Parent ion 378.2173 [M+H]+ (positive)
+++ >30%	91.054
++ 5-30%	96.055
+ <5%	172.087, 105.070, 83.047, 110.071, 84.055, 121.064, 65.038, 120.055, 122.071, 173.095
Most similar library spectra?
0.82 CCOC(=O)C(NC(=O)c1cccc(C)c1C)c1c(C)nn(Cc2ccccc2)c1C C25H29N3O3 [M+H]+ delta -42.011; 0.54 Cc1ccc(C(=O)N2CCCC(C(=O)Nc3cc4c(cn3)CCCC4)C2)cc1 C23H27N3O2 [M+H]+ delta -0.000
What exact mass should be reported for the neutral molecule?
377.2103
Formula:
C23H27N3O2
Precursor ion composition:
C23H28N3O2+
Are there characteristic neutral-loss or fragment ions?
91.054 = benzyl/tropylium
Output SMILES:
Cc1ccc(C(C)C)c(OC(C)C(=O)Nc2ccnn2Cc2ccccc2)c1
MS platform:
Orbitrap ID-X
Energy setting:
NCE 60
